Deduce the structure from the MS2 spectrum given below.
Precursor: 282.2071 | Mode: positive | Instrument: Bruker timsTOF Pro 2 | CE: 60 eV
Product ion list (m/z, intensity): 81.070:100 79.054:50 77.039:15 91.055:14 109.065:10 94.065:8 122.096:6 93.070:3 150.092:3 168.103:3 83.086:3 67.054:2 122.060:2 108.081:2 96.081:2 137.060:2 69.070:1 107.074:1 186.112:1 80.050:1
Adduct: [M+H]+
Neutral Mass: 281.1991
Precursor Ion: C16H28NO3+
Fragments: 81.070 C6H9+; 79.054 C6H7+; 77.039 C6H5+
Formula: C16H27NO3
Rdbe: 4
Groups: carboxylic acid, amide
Smiles: CN(C(=O)C1CCC(C(=O)O)CC1)C1CCC(C)(C)C1
